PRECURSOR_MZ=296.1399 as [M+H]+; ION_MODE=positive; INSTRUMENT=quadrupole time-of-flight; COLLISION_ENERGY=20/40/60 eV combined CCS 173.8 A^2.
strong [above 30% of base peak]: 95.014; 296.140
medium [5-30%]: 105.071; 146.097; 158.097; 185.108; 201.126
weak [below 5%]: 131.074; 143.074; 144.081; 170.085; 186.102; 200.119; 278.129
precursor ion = C17H18N3O2+
neutral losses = H2O (water) to 278.129
formula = C17H17N3O2
smiles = Cc1ccc(C)c(-n2ncc(NC(=O)c3ccco3)c2C)c1
